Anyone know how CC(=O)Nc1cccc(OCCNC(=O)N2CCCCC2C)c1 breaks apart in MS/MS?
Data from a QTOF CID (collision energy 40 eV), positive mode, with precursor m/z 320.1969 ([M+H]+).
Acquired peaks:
peak_mz: 169.1346,126.0921,100.1127,98.0971,83.0862,179.0823,87.0556,99.0560
Int.: 100.0,50.6,29.1,15.6,14.6,4.9,4.9,4.9
CCS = 169.2
